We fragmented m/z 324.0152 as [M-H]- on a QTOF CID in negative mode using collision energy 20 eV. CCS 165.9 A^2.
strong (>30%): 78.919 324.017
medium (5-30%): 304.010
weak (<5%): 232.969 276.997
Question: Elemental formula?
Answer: C13H13BrFN3O
Question: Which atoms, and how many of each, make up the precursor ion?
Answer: C13H12BrFN3O-
Question: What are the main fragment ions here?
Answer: 304.010 C13H11BrN3O-, 78.919 Br-
Question: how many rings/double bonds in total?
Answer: 8
Question: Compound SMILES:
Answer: CC(C)(CF)NC(=O)c1cc(Br)c2nccnc2c1
